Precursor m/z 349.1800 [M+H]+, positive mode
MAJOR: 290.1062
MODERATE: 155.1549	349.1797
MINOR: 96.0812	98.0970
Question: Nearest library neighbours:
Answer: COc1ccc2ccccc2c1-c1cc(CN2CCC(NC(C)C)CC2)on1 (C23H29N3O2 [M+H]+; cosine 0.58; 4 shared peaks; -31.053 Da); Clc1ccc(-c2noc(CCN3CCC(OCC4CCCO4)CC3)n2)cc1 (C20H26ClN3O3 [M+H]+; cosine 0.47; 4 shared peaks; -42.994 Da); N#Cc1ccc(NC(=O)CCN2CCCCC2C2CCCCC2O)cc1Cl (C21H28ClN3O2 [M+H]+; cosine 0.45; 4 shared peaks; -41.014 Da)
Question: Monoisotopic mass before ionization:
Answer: 348.1717
Question: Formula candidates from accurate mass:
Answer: C15H26ClFN4O2 (-0.3 ppm), C18H25ClN4O (+3.0 ppm), C8H23ClF2N10O (+4.1 ppm), C21H21FN4 (-6.6 ppm), C13H27F3N2O3S (+9.4 ppm); 51 CHNOPSFCl formulas within 10 ppm
Question: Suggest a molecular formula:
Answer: C18H25ClN4O
Question: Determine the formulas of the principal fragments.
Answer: 290.1062 C15H17ClN3O+; 155.1549 C9H19N2+; 96.0812 C6H10N+
Question: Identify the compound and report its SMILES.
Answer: C1C(NC(C)C)CCCN1CCc1nc(-c2cccc(Cl)c2)no1
Question: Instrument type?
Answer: Bruker timsTOF Pro 2
Question: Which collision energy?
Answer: 20 eV
Question: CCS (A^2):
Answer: 179.3
